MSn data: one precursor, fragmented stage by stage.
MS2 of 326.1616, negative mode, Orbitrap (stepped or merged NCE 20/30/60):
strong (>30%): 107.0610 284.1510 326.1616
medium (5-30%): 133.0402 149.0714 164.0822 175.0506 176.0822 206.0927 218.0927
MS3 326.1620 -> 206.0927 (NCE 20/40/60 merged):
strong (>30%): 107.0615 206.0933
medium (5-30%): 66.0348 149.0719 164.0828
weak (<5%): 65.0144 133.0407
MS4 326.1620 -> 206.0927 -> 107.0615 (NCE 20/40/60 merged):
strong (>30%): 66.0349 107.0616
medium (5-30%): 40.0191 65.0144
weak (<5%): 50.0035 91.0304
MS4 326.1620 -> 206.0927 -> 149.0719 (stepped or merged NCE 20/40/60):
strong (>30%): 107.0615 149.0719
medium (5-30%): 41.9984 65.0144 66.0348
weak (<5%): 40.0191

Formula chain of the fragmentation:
C17H20N5O2- -(C7H8N2)-> C10H12N3O2- -(C4H5NO2)-> C6H7N2-
C17H20N5O2- -(C7H8N2)-> C10H12N3O2- -(C2H3NO)-> C8H9N2O-
ADDUCT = [M-H]-
FORMULA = C17H21N5O2
SMILES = CC(=O)Nc1cccc(NC(=O)CN2Cc3cn[nH]c3C(C)C2)c1
